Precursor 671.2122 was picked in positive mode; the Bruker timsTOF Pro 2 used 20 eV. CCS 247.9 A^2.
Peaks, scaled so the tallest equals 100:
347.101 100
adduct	[2M+Na]+
formula	C18H16N2O4
